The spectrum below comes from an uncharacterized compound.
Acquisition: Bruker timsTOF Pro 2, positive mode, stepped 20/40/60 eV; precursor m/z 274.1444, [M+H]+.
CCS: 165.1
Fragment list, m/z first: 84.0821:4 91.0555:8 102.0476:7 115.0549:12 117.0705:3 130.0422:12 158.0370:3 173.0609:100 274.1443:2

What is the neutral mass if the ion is [M+H]+? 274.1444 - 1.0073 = 273.1371 Da.
Candidates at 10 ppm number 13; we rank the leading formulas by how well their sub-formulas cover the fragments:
C16H19NO3 +2.3 ppm, 88%
C7H21FN5O3P +1.9 ppm, 82%
C10H20N5O2P +6.1 ppm, 82%
C9H16FN7O2 +8.0 ppm, 79%
C11H20ClN5O +5.4 ppm, 68%
Assigned: C16H19NO3; ppm error +2.3; rings + double bonds 8.
Product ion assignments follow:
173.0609 C11H9O2+, loss of C5H11NO
130.0422 C9H6O+, loss of C7H14NO2
115.0549 C9H7+, loss of C7H13NO3
102.0476 C8H6+, loss of C8H14NO3
91.0555 C7H7+, loss of C9H13NO3; benzyl/tropylium
84.0821 C5H10N+, loss of C11H10O3
Assign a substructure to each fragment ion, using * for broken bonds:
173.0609 *C(=O)c1coc2ccc(CC)cc12
130.0422 *Cc1ccc2occ(*)c2c1
84.0821 *CC1(N(*)C)CC1
Conclusion: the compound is CCc1ccc2occ(C(=O)N(C)C3(CO)CC3)c2c1, formula C16H19NO3.
